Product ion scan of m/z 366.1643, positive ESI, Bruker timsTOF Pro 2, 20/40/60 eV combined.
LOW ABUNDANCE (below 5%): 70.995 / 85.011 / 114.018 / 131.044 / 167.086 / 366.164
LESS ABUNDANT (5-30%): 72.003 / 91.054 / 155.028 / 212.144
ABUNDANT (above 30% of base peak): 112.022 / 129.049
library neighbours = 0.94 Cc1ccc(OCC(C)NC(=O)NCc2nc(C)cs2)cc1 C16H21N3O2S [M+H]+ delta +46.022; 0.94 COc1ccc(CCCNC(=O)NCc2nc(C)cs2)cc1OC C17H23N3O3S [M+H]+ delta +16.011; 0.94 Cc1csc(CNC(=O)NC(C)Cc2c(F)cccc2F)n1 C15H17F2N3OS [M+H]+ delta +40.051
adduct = [M+H]+
formula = C21H23N3OS
fragments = 212.144 C15H18N+; 167.086 C13H11+; 155.028 C6H7N2OS+; 129.049 C5H9N2S+; 112.022 C5H6NS+; 91.054 C7H7+
smiles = Cc1csc(CNC(=O)NCCC(c2ccccc2)c2ccccc2)n1
